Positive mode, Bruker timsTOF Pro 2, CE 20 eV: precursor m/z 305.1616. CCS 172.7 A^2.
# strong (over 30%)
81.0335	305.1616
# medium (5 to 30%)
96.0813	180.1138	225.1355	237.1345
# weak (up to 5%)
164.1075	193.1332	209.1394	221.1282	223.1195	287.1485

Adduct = [M+H]+
Neutral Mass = 304.1535
Precursor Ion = C15H21N4O3+
Fragments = 237.1345 C11H17N4O2+; 225.1355 C10H17N4O2+; 180.1138 C9H14N3O+; 96.0813 C6H10N+; 81.0335 C5H5O+
Formula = C15H20N4O3
Smiles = Cc1noc(CN2CCCCC(NCc3ccco3)C2=O)n1
Name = 3-{[(furan-2-yl)methyl]amino}-1-[(3-methyl-1,2,4-oxadiazol-5-yl)methyl]azepan-2-one
